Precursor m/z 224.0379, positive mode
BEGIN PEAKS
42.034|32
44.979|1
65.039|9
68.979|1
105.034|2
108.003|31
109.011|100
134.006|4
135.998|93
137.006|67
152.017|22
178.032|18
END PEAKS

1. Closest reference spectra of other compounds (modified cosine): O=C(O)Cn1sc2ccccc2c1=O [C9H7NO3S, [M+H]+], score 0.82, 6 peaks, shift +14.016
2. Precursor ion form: [M+H]+
3. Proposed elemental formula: C10H9NO3S
4. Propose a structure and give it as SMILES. CC(C(=O)O)n1sc2ccccc2c1=O
5. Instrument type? Orbitrap ID-X
6. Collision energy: NCE 60%
